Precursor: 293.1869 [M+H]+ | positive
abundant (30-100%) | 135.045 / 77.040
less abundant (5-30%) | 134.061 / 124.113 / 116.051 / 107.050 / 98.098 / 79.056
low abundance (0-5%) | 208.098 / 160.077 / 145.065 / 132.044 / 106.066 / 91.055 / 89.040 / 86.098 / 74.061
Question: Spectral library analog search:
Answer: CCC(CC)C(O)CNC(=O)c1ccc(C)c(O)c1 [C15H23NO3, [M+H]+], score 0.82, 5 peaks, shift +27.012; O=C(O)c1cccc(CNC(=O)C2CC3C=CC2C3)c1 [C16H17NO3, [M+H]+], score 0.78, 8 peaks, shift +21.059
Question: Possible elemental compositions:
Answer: C9H24N8OS (+0.8 ppm), C16H24N2O3 (+3.2 ppm), C9H21FN8O2 (+8.5 ppm); 14 CHNOPSFCl formulas within 10 ppm
Question: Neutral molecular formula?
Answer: C16H24N2O3
Question: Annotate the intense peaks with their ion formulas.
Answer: 135.045 C8H7O2+; 134.061 C8H8NO+; 77.040 C6H5+
Question: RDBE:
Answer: 6
Question: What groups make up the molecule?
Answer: amide; phenol; alcohol; tertiary amine; benzene ring; piperidine
Question: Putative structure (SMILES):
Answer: OCC(CN1CCCCC1)NC(=O)c1cccc(C)c1O
Question: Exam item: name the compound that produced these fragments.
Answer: 2-hydroxy-N-[1-hydroxy-3-(piperidin-1-yl)propan-2-yl]-3-methylbenzamide
Question: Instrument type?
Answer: Bruker timsTOF Pro 2
Question: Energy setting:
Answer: 60 eV
Question: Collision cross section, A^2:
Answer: 171.6
